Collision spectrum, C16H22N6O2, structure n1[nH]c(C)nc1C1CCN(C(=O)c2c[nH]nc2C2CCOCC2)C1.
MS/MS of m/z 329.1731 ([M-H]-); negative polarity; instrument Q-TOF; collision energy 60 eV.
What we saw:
abundant: 108.0567; 151.0989 | less abundant: 122.0717; 149.0821
